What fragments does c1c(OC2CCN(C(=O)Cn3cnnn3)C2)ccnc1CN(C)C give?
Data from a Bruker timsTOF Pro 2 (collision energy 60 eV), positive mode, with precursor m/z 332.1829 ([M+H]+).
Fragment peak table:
+++ above 30% of base peak: 70.065 96.045 108.045
++ 5-30%: 80.050 110.061 153.103
+ below 5%: 68.012 68.050 82.065 122.061 123.055 151.088
CCS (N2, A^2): 168.2
